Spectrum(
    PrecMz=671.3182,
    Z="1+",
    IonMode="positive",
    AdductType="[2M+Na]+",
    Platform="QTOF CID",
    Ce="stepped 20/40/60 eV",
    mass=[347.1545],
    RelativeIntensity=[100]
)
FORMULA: C17H22F2N2O2
